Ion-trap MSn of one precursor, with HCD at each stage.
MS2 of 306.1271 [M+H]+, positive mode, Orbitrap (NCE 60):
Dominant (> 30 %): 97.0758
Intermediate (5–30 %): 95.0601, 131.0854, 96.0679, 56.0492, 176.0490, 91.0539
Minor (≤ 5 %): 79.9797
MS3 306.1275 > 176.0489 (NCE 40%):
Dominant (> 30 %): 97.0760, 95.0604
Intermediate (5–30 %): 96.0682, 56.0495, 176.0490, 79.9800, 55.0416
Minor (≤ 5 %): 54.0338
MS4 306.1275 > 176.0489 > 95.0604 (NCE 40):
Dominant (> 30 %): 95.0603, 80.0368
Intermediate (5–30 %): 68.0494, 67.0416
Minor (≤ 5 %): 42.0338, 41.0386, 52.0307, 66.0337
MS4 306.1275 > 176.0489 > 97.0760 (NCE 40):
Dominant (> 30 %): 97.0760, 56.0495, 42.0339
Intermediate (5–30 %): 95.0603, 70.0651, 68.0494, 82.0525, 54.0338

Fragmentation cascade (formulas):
C15H20N3O2S+ -(C10H10)-> C5H10N3O2S+ -(H3NO2S)-> C5H7N2+
C15H20N3O2S+ -(C10H10)-> C5H10N3O2S+ -(HNO2S)-> C5H9N2+
Question: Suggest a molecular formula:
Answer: C15H19N3O2S
Question: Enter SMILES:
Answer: c12ccc(C)cc1CCC2NS(=O)(=O)c1c(C)cnn1C
